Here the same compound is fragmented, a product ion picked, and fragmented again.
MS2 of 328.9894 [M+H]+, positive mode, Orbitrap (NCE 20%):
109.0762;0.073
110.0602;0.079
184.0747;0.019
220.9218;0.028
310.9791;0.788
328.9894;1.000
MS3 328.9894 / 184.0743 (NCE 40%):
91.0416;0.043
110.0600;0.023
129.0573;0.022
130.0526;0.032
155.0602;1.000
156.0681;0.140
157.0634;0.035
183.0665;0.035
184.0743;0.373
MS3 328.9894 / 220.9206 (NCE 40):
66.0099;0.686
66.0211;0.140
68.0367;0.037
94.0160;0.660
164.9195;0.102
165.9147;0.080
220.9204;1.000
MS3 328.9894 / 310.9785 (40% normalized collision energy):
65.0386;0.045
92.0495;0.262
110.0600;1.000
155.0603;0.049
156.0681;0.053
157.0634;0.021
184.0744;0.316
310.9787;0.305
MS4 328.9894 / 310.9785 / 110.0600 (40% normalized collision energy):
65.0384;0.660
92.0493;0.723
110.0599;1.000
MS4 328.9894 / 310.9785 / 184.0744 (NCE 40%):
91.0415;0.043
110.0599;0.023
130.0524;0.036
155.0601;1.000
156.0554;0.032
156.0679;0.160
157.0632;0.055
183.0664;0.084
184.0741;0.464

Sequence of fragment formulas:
C10H10IN4O+, minus H2IO gives C10H8N4+
C10H10IN4O+, minus C6H8N2 gives C4H2IN2O+
C10H10IN4O+, minus H2O gives C10H8IN4+, minus I gives C10H8N4+
formula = C10H9IN4O
smiles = n1cc(I)c(C(=O)NCc2ccccn2)[nH]1
